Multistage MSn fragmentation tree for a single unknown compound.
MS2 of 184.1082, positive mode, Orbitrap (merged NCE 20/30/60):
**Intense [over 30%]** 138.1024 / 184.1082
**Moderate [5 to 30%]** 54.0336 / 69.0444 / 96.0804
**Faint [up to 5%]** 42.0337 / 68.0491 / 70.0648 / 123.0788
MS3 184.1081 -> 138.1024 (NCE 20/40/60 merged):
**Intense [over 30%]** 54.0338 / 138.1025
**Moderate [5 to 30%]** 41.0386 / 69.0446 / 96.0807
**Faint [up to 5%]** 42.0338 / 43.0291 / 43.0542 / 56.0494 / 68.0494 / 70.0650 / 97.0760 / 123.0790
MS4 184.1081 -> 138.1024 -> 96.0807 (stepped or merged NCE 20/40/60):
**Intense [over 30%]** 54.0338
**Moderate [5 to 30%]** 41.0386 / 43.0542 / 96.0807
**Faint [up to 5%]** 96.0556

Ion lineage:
C8H14N3O2+ -(CH2O2)-> C7H12N3+ -(CH2N2)-> C6H10N+
Q: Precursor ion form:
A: [M+H]+
Q: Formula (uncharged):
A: C8H13N3O2
Q: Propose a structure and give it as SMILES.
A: CC(C)c1nc(CC(=O)O)n(C)n1
